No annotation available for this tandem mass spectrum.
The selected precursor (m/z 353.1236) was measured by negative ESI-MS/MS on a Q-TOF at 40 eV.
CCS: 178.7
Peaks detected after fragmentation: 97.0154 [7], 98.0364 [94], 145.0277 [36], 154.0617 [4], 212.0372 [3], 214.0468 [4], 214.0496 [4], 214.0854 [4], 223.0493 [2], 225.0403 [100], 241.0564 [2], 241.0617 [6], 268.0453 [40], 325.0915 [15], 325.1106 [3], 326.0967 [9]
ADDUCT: [M-H]-
NEUTRAL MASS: 354.1304
FRAGMENTS: 326.0967 C14H13F3N4O2-; 325.0915 C14H12F3N4O2-; 214.0854 C11H11F3N-; 214.0496 C10H7F3NO-; 145.0277 C7H4F3-; 98.0364 C3H4N3O-
FORMULA: C16H17F3N4O2
SMILES: Cn1cnn(CC(=O)NC2(c3cccc(C(F)(F)F)c3)CCC2)c1=O
